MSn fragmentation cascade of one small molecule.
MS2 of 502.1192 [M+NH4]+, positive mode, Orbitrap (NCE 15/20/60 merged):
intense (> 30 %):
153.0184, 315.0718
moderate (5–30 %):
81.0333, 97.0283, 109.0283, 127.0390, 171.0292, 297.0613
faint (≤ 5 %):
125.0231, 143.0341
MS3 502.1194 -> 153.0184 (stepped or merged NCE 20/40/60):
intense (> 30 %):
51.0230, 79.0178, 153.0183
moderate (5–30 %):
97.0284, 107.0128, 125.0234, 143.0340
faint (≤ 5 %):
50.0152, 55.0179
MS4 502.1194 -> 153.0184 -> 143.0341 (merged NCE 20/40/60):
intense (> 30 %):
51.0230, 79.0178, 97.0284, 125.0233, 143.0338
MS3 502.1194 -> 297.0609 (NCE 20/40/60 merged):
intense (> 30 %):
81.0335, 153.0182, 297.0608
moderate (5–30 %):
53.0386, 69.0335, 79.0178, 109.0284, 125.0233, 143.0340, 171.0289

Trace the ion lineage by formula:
C20H24NO14+ -(C13H19NO10)-> C7H5O4+
C20H24NO14+ -(C7H11NO6)-> C13H13O8+
{"formula": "C20H20O14", "class": "Phenylpropanoids and polyketides / Tannins", "smiles": "O=C(OCC1OC(OC(=O)c2cc(O)c(O)c(O)c2)C(O)C(O)C1O)c1cc(O)c(O)c(O)c1"}
